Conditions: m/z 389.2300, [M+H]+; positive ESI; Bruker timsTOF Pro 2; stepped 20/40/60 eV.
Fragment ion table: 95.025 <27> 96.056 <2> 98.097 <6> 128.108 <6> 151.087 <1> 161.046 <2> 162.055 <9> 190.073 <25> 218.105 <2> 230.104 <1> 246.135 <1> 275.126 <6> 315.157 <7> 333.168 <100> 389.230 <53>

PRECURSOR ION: C19H29N6O3+
FRAGMENTS: 333.168 C15H21N6O3+; 190.073 C8H8N5O+; 95.025 C4H3N2O+
NEUTRAL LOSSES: C4H8 (butene) to 333.168
FORMULA: C19H28N6O3
SMILES: CC1CN(C(=O)Cn2cc(NC(=O)c3cnn(C(C)(C)C)c3)cn2)CC(C)O1
